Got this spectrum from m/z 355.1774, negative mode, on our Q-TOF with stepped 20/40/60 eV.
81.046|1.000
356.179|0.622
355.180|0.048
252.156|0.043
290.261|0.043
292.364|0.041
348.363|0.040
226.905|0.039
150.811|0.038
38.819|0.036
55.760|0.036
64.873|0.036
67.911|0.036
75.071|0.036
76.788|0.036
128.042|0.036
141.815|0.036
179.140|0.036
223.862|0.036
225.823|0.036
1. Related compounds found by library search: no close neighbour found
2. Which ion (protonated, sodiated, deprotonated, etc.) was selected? [M-H]-
3. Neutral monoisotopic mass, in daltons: 356.1848
4. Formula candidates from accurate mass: C19H24N4O3 (-0.5 ppm), C16H25FN4O4 (-3.7 ppm), C18H29ClN2O3 (-5.6 ppm), C16H28N4O3S (-9.9 ppm); 50 CHNOPSFCl formulas within 10 ppm
5. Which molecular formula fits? C19H24N4O3
6. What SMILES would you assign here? Cc1c(C(=O)Nc2cccc(CN3CCOC3=O)c2)cnn1C(C)(C)C
